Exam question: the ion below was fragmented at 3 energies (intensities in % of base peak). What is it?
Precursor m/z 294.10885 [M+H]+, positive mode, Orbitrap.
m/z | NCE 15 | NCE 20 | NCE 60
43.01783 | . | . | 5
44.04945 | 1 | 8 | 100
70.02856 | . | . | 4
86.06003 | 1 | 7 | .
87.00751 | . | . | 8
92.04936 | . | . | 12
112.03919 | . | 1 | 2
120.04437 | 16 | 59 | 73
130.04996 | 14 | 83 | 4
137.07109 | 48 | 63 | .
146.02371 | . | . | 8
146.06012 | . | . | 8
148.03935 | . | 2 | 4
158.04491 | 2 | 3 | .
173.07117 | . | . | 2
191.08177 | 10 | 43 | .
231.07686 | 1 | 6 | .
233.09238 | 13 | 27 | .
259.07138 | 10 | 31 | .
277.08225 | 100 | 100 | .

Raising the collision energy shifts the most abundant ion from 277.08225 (C13H13N2O5+) to 44.04945 (C2H6N+).
Fragments	277.08225 C13H13N2O5+; 259.07138 C13H11N2O4+; 233.09238 C12H13N2O3+; 191.08177 C10H11N2O2+; 137.07109 C7H9N2O+; 130.04996 C5H8NO3+; 120.04437 C7H6NO+; 92.04936 C6H6N+
Formula	C13H15N3O5
Class	Benzenoids > Benzene and substituted derivatives
Name	3-[[1-(2-carbamoylanilino)-1-oxopropan-2-yl]amino]-3-oxopropanoic acid
Smiles	CC(NC(=O)CC(=O)O)C(=O)Nc1ccccc1C(N)=O
